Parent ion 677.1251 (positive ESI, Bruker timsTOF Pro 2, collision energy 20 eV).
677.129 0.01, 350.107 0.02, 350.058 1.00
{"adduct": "[2M+Na]+", "neutral_mass": "327.0678", "formula": "C16H13N3O3S"}
